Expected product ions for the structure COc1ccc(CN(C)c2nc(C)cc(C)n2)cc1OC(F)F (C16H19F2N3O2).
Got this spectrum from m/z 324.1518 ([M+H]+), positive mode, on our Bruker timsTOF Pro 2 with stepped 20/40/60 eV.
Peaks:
+++ (above 30% of base peak) at m/z 137.060	187.057	324.153.
++ (5-30%) at m/z 94.042	122.037	125.040	150.103.
+ (below 5%) at m/z 107.058.
